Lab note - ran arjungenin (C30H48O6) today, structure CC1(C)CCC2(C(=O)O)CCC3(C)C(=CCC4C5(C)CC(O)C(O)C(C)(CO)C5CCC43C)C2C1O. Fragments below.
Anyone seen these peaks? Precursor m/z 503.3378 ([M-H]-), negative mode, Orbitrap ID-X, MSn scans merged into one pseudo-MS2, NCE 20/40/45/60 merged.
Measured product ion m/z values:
73.029, 3 / 363.269, 4 / 379.301, 16 / 391.301, 8 / 393.317, 4 / 401.286, 3 / 403.300, 3 / 409.311, 93 / 419.295, 3 / 421.311, 17 / 441.338, 24 / 453.301, 24 / 457.333, 6 / 473.328, 7 / 485.328, 6 / 503.338, 100
